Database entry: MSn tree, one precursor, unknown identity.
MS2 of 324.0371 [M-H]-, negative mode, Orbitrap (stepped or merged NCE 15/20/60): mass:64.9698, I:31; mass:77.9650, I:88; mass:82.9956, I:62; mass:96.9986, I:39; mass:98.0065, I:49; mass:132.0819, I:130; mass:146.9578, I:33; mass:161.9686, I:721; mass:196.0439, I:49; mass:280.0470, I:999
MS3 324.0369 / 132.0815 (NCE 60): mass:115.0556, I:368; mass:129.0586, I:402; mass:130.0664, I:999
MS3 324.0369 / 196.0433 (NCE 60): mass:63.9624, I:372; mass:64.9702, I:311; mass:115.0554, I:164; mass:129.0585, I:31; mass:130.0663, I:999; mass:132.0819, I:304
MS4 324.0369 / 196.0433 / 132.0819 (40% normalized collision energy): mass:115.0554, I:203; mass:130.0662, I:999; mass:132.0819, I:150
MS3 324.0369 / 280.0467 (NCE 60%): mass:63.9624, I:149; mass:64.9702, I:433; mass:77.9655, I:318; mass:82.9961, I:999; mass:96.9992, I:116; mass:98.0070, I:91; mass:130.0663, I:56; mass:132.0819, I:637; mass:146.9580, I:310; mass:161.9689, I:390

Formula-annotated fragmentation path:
C14H14NO4S2-, minus C5H4O4S2 gives C9H10N-
C14H14NO4S2-, minus C5H4O2S gives C9H10NO2S-, minus O2S gives C9H10N-
C14H14NO4S2-, minus CO2 gives C13H14NO2S2-
1. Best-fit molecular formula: C14H15NO4S2
2. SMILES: O=C(O)Cc1ccc(CCNS(=O)(=O)c2ccsc2)cc1
